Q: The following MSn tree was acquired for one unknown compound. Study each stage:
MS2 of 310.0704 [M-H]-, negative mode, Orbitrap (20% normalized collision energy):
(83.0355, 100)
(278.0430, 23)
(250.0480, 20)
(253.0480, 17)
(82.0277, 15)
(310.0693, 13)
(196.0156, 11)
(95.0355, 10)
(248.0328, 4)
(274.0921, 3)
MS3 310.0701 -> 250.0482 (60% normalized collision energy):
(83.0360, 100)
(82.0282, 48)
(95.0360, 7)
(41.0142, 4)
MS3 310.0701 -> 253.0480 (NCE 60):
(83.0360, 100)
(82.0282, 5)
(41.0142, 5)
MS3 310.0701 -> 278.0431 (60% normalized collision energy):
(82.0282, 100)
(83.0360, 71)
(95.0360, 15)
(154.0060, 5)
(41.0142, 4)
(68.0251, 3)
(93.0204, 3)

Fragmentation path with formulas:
C12H13ClN5O3- -(C2H4O2)-> C10H9ClN5O-
C12H13ClN5O3- -(C2H3NO)-> C10H10ClN4O2-
C12H13ClN5O3- -(CH4O)-> C11H9ClN5O2-
FORMULA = C12H14ClN5O3
SMILES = COc1cc(CNc2ncn[nH]2)cc(Cl)c1OCC(N)=O
